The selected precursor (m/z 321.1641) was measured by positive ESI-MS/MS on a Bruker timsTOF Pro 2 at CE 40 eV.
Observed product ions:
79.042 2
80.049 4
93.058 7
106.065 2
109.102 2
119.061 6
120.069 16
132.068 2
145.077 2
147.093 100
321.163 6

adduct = [M+H]+
fragments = 147.093 C9H11N2+, 120.069 C7H8N2+, 93.058 C6H7N+
formula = C17H24N2O2S
groups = sulfonamide; pyridine; pyrrolidine
smiles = C12CCC(CS(=O)(=O)N3CCCC3c3ccncc3)(CC1)C2
name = 4-[1-({bicyclo[2.2.1]heptan-1-yl}methanesulfonyl)pyrrolidin-2-yl]pyridine
